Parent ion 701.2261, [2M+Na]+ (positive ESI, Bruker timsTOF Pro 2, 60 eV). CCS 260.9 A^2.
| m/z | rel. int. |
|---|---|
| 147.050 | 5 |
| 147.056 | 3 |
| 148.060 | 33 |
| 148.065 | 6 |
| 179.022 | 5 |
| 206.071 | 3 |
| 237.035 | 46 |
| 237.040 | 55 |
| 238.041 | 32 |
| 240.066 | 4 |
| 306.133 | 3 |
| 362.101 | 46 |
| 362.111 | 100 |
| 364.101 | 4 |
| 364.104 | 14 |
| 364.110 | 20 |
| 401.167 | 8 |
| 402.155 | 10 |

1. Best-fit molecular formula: C14H21N5OS2
2. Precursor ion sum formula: C28H42N10NaO2S4+
3. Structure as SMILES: CCc1nnc(C(C)Sc2nnc(NC3CCCCC3)s2)o1
